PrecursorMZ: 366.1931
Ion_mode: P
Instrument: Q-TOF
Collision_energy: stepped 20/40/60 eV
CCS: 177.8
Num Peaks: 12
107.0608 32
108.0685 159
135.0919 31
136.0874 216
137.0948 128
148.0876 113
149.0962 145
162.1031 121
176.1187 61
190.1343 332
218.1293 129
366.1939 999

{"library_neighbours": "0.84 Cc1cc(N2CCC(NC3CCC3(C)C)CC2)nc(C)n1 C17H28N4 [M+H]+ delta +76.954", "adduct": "[M+H]+", "neutral_mass": "365.1852", "formula": "C20H23N5O2", "fragments": "218.1293 C12H16N3O+; 190.1343 C11H16N3+; 176.1187 C10H14N3+; 162.1031 C9H12N3+; 148.0876 C8H10N3+; 136.0874 C7H10N3+; 108.0685 C6H8N2+; 107.0608 C6H7N2+", "smiles": "COc1ccccc1-c1noc(C2CCN(c3cc(C)nc(C)n3)CC2)n1", "name": "4-{4-[3-(2-methoxyphenyl)-1,2,4-oxadiazol-5-yl]piperidin-1-yl}-2,6-dimethylpyrimidine"}
